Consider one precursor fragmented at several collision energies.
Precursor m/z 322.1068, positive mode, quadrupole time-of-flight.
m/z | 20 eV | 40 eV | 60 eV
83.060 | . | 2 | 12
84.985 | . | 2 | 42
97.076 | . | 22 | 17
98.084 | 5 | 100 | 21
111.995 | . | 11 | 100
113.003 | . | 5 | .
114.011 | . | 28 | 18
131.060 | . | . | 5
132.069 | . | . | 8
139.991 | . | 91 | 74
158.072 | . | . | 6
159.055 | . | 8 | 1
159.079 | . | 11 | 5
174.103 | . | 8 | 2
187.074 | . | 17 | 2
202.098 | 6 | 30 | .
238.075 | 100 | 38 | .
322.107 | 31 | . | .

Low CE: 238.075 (C11H13ClN3O+) most intense. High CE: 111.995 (C5H3ClN+) most intense.
{"adduct": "[M+H]+", "fragments": "238.075 C11H13ClN3O+, 202.098 C11H12N3O+, 139.991 C6H3ClNO+, 114.011 C5H5ClN+, 111.995 C5H3ClN+, 98.084 C5H10N2+, 97.076 C5H9N2+, 83.060 C4H7N2+", "formula": "C14H16ClN5O2", "name": "4-(3-chloropyridine-4-carbonyl)-1-methyl-2-(3-methyl-1,2,4-oxadiazol-5-yl)piperazine", "smiles": "n1c(C)noc1C1CN(C(=O)c2ccncc2Cl)CCN1C"}
